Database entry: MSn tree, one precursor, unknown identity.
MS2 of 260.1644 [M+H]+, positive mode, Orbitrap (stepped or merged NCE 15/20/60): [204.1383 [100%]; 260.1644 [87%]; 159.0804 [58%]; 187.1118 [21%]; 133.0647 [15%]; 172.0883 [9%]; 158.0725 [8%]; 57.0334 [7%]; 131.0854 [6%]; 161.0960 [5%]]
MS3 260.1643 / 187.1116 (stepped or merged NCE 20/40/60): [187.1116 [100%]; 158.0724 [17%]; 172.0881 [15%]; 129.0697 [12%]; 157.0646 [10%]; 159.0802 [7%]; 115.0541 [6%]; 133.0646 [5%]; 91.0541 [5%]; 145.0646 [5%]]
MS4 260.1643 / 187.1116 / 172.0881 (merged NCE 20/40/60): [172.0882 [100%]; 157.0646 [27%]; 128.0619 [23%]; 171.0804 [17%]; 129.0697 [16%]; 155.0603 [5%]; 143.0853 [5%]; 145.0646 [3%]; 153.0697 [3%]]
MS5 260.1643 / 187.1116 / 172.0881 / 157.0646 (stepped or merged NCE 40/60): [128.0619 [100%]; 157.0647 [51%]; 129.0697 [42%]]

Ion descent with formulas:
C16H22NO2+, minus C3H7NO gives C13H15O+, minus CH3 gives C12H12O+, minus CH3 gives C11H9O+
FORMULA	C16H21NO2
SMILES	c1cc2c(c3c1OCC3)C(CCNC(=O)CC)CC2
NAME	Ramelteon
